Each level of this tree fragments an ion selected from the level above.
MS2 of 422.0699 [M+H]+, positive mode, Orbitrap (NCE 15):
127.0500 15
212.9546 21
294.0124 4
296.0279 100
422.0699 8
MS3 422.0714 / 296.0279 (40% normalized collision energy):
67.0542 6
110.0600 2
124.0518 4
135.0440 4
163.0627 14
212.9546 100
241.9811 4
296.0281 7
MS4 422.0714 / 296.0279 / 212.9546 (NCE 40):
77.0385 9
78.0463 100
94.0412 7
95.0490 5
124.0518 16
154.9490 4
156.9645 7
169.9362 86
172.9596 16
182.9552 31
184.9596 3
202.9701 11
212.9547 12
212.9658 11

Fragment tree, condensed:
C18H21BrN3O4+, minus C5H6N2O2 gives C13H15BrNO2+, minus C5H9N gives C8H6BrO2+
Formula	C18H20BrN3O4
Smiles	COc1cnc(OC2CCN(C(=O)c3cc(OC)ccc3Br)CC2)nc1
